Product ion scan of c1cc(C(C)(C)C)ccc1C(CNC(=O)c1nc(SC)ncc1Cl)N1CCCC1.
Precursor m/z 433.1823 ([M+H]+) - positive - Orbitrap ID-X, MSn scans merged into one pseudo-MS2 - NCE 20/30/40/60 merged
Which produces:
**Large (above 30% of base peak)** 72.081 [C4H10N+], 117.070 [C9H9+], 132.093 [C10H12+], 147.117 [C11H15+], 158.978 [C5H4ClN2S+], 159.117 [C12H15+], 362.108 [C18H21ClN3OS+], 433.182 [C22H30ClN4OS+]
**Medium (5-30%)** 91.054 [C7H7+], 105.070, 119.085 [C9H11+], 306.046 [C14H13ClN3OS+]
